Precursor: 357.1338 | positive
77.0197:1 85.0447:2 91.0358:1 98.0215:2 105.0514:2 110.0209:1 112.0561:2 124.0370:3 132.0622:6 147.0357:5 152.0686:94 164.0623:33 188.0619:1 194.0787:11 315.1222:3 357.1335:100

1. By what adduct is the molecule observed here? [M+H]+
2. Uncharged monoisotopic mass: 356.1260
3. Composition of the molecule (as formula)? C16H16F4N4O
4. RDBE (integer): 9
5. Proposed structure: CC(=O)N1CC(Nc2ncnc3ccc(F)cc23)CCC1C(F)(F)F
6. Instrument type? Bruker timsTOF Pro 2
7. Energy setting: 20/40/60 eV combined
8. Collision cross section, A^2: 181.2
